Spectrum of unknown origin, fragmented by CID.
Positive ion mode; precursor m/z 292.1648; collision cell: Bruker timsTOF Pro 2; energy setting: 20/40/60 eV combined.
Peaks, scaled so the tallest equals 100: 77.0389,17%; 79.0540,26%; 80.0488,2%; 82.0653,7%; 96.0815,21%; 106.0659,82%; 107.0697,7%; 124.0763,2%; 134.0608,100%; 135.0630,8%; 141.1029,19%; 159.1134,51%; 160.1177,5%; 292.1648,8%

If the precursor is [M+H]+, then M = 292.1648 - 1.0073 = 291.1575 Da.
Within 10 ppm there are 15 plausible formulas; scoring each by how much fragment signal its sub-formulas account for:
C9H22N7O2P +0.9 ppm, 62%
C15H21N3O3 -2.6 ppm, 88%
C8H18FN9O2 +2.7 ppm, 69%
C13H20F3N3O +5.8 ppm, 50%
C11H17N9O +6.6 ppm, 71%
With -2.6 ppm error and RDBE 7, C15H21N3O3 fits the fragments better than the alternatives.
Which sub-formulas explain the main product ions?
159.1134 C7H15N2O2+, loss of C8H7NO
134.0608 C8H8NO+, loss of C7H14N2O2
106.0659 C7H8N+, loss of C8H14N2O3
96.0815 C6H10N+, loss of C9H12N2O3
79.0540 C6H7+, loss of C9H15N3O3
Identified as NC(=O)CC1(O)CCCN(C(=O)c2cc[nH]c2C2CC2)C1 (molecular formula C15H21N3O3).
